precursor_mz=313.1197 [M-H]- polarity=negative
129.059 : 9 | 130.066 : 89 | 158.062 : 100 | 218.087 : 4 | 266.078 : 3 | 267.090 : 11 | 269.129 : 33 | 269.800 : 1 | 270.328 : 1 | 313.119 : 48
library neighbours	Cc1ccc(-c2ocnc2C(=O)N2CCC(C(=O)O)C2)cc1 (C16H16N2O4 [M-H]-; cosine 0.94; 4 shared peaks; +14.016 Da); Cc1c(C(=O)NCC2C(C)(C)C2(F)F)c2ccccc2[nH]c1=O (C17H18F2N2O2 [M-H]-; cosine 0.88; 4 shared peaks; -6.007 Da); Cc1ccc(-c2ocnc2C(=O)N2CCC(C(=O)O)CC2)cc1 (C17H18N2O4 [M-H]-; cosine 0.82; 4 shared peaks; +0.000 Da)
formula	C17H18N2O4
fragments	269.129 C16H17N2O2-, 158.062 C10H8NO-, 130.066 C9H8N-
neutral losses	CO2 (carbon dioxide) to 269.129
name	1-[5-(4-methylphenyl)-1,3-oxazole-4-carbonyl]piperidine-3-carboxylic acid
smiles	Cc1ccc(-c2ocnc2C(=O)N2CCCC(C(=O)O)C2)cc1
instrument	Bruker timsTOF Pro 2
collision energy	20/40/60 eV combined
ccs	182.8
